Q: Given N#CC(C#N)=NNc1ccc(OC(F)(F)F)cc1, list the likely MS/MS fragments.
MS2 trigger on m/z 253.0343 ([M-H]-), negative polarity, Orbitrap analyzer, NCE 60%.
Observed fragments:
64.0062 (85), 84.9902 (21, CF3O-), 132.0324 (100), 135.0359 (5), 157.0276 (3), 201.0274 (4, C8H4F3N2O-)
